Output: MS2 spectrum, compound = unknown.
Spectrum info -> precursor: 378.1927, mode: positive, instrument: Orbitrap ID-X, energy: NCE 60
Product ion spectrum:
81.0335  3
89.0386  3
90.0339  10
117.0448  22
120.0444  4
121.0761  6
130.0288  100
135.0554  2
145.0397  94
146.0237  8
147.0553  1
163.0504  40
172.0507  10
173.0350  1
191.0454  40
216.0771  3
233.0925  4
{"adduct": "[M+H]+", "neutral_mass": "377.1852", "precursor_ion": "C21H24N5O2+", "formula": "C21H23N5O2", "groups": "amide, aniline nitrogen, benzene ring, pyridine, piperazine", "smiles": "c1ccc(N2CCN(C(=O)c3nn(C(C)C)c(=O)c4ccccc34)CC2)nc1"}
